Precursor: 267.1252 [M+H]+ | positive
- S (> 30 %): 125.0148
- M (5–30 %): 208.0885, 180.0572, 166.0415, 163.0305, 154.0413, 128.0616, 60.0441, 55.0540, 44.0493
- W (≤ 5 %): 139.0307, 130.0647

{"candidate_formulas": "C12H15FN4O2 (+0.1 ppm), C13H19N2O2P (-1.8 ppm), C14H19ClN2O (-2.5 ppm), C7H16ClFN8 (+3.3 ppm), C9H16F2N4O3 (-4.2 ppm); 9 CHNOPSFCl formulas within 5 ppm", "formula": "C14H19ClN2O", "fragments": "208.0885 C12H15ClN+; 180.0572 C10H11ClN+; 163.0305 C10H8Cl+; 154.0413 C8H9ClN+; 125.0148 C7H6Cl+; 60.0441 C2H6NO+; 55.0540 C4H7+; 44.0493 C2H6N+", "diagnostic_ions": "125.0148 = chlorobenzyl", "smiles": "CC(=O)NC1CCNC(Cc2ccc(Cl)cc2)C1", "instrument": "Orbitrap ID-X", "collision_energy": "NCE 60"}
